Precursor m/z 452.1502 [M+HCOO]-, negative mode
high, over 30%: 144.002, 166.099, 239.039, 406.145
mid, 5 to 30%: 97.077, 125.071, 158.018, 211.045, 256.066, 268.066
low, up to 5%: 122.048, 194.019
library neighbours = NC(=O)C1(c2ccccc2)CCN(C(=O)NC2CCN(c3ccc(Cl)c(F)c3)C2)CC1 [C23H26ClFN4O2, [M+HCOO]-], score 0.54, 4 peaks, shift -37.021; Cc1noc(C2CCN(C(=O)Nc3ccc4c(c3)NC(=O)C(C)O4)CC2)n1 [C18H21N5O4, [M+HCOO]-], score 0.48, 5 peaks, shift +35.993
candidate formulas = C19H22F5NO3 (0.0 ppm), C19H23ClFN5O2 (-1.1 ppm), C18H27ClFNO6 (+2.2 ppm), C14H26ClF4N5S (-3.3 ppm), C17H24F3N3O3S (+7.2 ppm); 139 CHNOPSFCl formulas within 10 ppm
formula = C19H23ClFN5O2
neutral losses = CH2O2 (formic acid from the adduct) to 406.145
smiles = Cc1noc(C2CCN(C(=O)NC3CCN(c4ccc(Cl)c(F)c4)C3)CC2)n1
instrument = Bruker timsTOF Pro 2
collision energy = 40 eV
ccs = 215.4
